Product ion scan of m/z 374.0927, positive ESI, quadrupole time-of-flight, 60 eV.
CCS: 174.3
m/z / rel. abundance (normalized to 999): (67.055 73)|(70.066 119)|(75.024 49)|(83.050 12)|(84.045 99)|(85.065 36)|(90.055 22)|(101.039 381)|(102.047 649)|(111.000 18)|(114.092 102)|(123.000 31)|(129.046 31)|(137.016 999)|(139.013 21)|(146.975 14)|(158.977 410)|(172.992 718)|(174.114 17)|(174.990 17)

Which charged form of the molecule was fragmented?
[M+H]+
List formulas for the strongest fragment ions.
172.992 C8H7Cl2+; 158.977 C7H5Cl2+; 137.016 C8H6Cl+; 114.092 C6H12NO+; 102.047 C8H6+; 101.039 C8H5+; 84.045 C4H6NO+; 70.066 C4H8N+
Which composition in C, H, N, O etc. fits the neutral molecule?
C17H21Cl2NO4
Note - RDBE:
7
Top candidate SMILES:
C1CC(N(CCC(=O)O)C(=O)CCc2cccc(Cl)c2Cl)CCO1
